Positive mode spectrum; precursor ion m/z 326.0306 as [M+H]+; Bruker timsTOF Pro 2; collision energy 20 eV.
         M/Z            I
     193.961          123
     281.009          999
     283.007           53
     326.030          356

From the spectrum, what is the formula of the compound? C13H13BrFN3O. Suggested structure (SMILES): N#Cc1ccc(CN2CC(F)CC2C(N)=O)c(Br)c1.
